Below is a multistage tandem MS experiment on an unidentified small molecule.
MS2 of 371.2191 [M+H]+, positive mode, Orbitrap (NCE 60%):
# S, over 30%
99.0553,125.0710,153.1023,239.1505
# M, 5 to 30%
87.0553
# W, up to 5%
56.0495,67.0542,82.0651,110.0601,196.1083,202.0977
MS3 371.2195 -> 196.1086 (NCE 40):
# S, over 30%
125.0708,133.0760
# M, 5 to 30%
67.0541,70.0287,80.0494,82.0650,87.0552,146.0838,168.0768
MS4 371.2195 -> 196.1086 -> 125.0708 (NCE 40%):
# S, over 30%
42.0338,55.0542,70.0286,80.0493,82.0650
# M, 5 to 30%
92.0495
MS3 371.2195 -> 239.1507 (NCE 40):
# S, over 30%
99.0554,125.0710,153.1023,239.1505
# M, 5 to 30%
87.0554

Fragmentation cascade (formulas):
C19H27N6O2+ -(C10H13N3)-> C9H14N3O2+ -(C3H5NO)-> C6H9N2O+
C19H27N6O2+ -(C8H8N2)-> C11H19N4O2+
Determine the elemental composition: C19H26N6O2. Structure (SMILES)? c1cccc2c1nc(C)n2CCNC(=O)N1CCC(N2CCNC2=O)CC1.
